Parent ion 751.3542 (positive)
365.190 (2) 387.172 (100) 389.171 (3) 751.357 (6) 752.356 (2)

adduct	[2M+Na]+
neutral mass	364.1821
formula	C19H28N2O3S
rdbe	7
instrument	Bruker timsTOF Pro 2
collision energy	20 eV
ccs	273.0
